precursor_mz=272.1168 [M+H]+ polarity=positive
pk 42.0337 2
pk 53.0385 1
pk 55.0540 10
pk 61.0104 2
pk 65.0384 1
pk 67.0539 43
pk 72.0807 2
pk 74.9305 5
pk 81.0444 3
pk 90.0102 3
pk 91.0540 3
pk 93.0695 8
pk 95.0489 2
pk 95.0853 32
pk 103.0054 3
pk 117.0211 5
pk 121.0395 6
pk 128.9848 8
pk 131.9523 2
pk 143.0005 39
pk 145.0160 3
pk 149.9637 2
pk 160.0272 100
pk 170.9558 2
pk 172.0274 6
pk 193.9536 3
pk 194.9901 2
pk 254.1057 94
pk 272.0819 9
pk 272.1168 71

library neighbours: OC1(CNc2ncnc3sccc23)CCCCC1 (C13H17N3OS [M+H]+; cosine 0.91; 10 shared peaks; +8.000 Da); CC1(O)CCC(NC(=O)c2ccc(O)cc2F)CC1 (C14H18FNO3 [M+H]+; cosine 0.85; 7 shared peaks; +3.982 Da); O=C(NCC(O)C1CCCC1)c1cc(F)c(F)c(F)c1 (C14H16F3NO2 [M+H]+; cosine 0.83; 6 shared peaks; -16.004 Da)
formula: C12H18ClN3O2
smiles: COc1ncc(Cl)c(NCC2(O)CCCCC2)n1
instrument: Orbitrap ID-X
collision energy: NCE 20/30/60 merged
